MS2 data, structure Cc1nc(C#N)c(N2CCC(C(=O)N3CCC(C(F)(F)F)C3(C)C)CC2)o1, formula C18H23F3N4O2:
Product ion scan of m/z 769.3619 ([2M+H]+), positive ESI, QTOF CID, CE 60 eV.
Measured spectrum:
80.0488 ... 2 C5H6N+ / 121.0765 ... 4 C7H9N2+ / 128.0868 ... 7 C7H11FN+ / 147.0917 ... 3 C9H11N2+ / 147.0958 ... 3
190.0987 ... 74 / 218.0926 ... 100 C11H12N3O2+
Collision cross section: 275.7
